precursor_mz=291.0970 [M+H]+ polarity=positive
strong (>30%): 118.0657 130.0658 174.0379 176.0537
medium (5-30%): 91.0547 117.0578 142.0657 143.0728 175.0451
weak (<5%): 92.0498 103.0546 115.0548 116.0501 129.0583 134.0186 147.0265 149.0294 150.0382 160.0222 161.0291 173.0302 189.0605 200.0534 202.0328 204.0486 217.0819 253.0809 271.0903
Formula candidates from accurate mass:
C15H15FN2OS (+2.8 ppm), C20H12F2 (-3.4 ppm), C15H18N2S2 (-4.9 ppm), C18H14N2S (+6.7 ppm), C17H16ClFO (+8.1 ppm); 44 CHNOPSFCl formulas within 10 ppm
Elemental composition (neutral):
C15H15FN2OS
Can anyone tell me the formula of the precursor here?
C15H16FN2OS+
Major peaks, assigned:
271.0903 C15H15N2OS+, 202.0328 C11H8NOS+, 175.0451 C10H9NS+, 173.0302 C7H8FNOS+, 118.0657 C5H9FNO+
functional_groups:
amide, pyridine, pyrrolidine, thiophene
Annotated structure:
Cc1cnccc1-c1ccc(C(=O)N2CCC(F)C2)s1
Instrument:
Bruker timsTOF Pro 2
Energy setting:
60 eV
CCS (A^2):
172.9
